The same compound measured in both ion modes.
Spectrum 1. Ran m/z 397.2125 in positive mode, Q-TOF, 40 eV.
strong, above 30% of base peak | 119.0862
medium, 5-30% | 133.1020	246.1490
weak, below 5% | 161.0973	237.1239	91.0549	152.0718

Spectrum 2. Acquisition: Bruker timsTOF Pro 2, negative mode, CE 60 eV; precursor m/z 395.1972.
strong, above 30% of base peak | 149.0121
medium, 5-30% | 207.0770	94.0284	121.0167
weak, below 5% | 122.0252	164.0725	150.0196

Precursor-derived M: 396.2052 from 397.2125 as [M+H]+, 396.2045 from 395.1972 as [M-H]-.
FORMULA: C23H28N2O4
FRAGMENTS: from the [M+H]+ precursor, 246.1490 C15H20NO2+, 237.1239 C12H17N2O3+, 161.0973 C11H13O+, 133.1020 C10H13+, 119.0862 C9H11+
NAME: N-{[(2,3-dihydro-1,4-benzodioxin-6-yl)carbamoyl]methyl}-3-(2,4-dimethylphenyl)-N-ethylpropanamide
SMILES: CCN(CC(=O)Nc1ccc2c(c1)OCCO2)C(=O)CCc1ccc(C)cc1C
